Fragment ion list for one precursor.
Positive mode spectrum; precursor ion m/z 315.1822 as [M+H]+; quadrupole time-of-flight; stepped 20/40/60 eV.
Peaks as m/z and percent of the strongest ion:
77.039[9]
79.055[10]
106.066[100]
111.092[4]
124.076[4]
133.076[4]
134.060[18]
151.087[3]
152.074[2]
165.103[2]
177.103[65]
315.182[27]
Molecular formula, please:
C17H22N4O2
Any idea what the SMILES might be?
CCc1ccnc(C(=O)NC(C)c2nc(C3CCCC3)no2)c1
